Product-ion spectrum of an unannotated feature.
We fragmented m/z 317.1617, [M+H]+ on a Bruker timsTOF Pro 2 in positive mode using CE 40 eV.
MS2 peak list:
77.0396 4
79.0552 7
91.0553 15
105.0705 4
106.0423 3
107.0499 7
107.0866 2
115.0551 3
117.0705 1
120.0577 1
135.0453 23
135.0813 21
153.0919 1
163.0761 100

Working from [M+H]+: M = 317.1617 - 1.0073 = 316.1544 Da.
Candidates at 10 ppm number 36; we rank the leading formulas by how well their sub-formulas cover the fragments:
C9H20N10OS +0.6 ppm, 100%
C16H20N4O3 +2.8 ppm, 100%
C10H21N8O2P +6.1 ppm, 100%
C9H17FN10O2 +7.7 ppm, 100%
C11H18F2N8O -8.7 ppm, 100%
Result: C16H20N4O3 (+2.8 ppm, RDBE 9). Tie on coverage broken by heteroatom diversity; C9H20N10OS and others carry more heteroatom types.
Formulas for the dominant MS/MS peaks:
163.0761 C10H11O2+, loss of C6H10N4O
135.0813 C9H11O+, loss of C7H10N4O2
135.0453 C8H7O2+, loss of C8H14N4O
107.0499 C7H7O+, loss of C9H14N4O2
91.0553 C7H7+, loss of C9H14N4O3
Structural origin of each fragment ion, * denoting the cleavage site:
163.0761 *C(=O)c1ccc(C)c(OCC)c1
135.0813 *c1ccc(C)c(OCC)c1
135.0453 *Oc1cc(C(*)=O)ccc1C
107.0499 *Oc1cc(*)ccc1C
Best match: 3-ethoxy-4-methyl-N-[(2R,3S)-2-(1H-1,2,4-triazol-5-yl)oxolan-3-yl]benzamide (C16H20N4O3), SMILES CCOc1cc(C(=O)NC2CCOC2c2ncn[nH]2)ccc1C
